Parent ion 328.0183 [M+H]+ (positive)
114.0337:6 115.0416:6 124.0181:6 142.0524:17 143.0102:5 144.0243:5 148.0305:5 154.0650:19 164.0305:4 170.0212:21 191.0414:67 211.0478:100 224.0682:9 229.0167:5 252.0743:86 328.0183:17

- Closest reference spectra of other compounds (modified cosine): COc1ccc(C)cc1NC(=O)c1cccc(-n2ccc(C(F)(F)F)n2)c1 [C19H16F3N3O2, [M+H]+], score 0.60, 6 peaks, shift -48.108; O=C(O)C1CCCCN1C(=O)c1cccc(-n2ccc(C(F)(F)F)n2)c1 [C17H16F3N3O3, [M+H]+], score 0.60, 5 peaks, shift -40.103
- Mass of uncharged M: 327.0112
- Provide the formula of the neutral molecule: C13H8F3N3S2
- Main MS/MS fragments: 229.0167 C10H6F3NS+, 124.0181 C9H2N+
- Best-matching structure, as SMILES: Cc1nnc(Sc2ccnc3cc(C(F)(F)F)ccc23)s1
- MS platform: Orbitrap ID-X, MSn scans merged into one pseudo-MS2
- CE: merged NCE 20/30/40/60
